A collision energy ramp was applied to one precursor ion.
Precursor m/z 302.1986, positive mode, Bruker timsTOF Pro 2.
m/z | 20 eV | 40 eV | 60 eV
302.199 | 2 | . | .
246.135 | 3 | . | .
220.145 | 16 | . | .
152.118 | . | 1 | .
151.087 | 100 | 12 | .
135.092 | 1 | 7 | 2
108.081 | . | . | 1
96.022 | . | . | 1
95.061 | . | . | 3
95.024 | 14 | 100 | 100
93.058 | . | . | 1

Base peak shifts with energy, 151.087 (C8H11N2O+) first, then 95.024 (C4H3N2O+) at the top of the ramp.
ADDUCT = [M+H]+
FRAGMENTS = 220.145 C12H18N3O+, 151.087 C8H11N2O+, 95.024 C4H3N2O+
FORMULA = C16H23N5O
SMILES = Cn1cc(C2CCCN2C(=O)c2cnn(C(C)(C)C)c2)cn1
